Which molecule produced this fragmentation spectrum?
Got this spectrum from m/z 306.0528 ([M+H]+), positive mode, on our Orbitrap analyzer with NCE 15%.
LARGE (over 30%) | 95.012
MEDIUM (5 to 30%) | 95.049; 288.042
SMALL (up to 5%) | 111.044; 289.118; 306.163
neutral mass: 305.0455
precursor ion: C15H13ClNO4+
fragments: 288.042 C15H11ClNO3+; 95.049 C6H7O+; 95.012 C5H3O2+
neutral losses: H2O (water) to 288.042
formula: C15H12ClNO4
rdbe: 10
groups: lactam, ketone, alcohol, benzene ring, furan, aryl chloride
smiles: C1(=O)Nc2c(C)ccc(Cl)c2C1(O)CC(=O)c1ccco1
